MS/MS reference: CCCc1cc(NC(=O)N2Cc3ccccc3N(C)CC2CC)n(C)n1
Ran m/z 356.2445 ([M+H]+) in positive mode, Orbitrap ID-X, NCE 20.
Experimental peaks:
166.097 681 C8H12N3O+
174.128 65 C12H16N+
191.154 999 C12H19N2+
